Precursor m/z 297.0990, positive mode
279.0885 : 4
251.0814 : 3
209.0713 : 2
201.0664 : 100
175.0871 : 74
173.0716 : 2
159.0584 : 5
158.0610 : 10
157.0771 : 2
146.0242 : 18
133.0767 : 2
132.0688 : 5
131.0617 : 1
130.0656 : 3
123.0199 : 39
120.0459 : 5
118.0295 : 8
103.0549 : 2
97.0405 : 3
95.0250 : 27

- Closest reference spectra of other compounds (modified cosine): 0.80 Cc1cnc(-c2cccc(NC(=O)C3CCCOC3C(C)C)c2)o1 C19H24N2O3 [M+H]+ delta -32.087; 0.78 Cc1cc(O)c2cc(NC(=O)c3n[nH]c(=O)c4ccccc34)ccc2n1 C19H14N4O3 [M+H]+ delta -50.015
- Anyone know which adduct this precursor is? [M+H]+
- Candidate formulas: C15H12N4O3 (+2.6 ppm), C14H17ClN2O3 (-3.5 ppm), C12H16ClF3N2O (+4.7 ppm); 40 CHNOPSFCl formulas within 10 ppm
- So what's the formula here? C15H12N4O3
- What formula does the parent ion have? C15H13N4O3+
- SMILES: Cc1cnc(-c2cccc(NC(=O)c3ccc(=O)[nH]n3)c2)o1
- Instrument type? Bruker timsTOF Pro 2
- Which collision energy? 40 eV
- CCS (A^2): 174.8
